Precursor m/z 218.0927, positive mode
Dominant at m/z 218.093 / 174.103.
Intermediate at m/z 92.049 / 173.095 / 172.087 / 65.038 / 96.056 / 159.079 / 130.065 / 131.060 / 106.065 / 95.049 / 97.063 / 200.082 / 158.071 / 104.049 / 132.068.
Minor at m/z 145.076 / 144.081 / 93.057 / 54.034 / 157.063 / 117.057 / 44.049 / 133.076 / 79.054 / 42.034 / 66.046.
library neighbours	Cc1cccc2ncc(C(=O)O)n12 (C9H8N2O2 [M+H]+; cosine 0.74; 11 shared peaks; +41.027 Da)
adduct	[M+H]+
neutral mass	217.0851
candidate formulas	C11H11N3O2 (+1.4 ppm), C6H14F3N3S (-2.9 ppm), C8H12FN3O3 (-3.9 ppm), C8H15ClF3N (+4.2 ppm)
formula	C11H11N3O2
groups	carboxylic acid, aniline nitrogen, benzene ring, pyrazole
name	4-[(1-methyl-1H-pyrazol-3-yl)amino]benzoic acid
smiles	Cn1ccc(Nc2ccc(C(=O)O)cc2)n1
instrument	Orbitrap ID-X
collision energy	merged NCE 20/30/45/60
